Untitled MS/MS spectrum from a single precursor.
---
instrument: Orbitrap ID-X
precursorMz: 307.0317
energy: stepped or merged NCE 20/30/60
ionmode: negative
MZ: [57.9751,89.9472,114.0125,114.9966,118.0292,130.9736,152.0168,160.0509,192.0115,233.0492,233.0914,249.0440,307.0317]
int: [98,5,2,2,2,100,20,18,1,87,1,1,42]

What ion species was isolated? [M-H]-. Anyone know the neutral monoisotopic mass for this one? 308.0402. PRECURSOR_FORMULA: C12H11N4O2S2-. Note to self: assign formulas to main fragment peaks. 152.0168 C7H6NOS-; 130.9736 C3H3N2S2-; 57.9751 CNS-. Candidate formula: C12H12N4O2S2. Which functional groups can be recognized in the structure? amide, nitrile, thioether, furan. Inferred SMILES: Cc1nnc(SCC(=O)Nc2oc(C)c(C)c2C#N)s1.
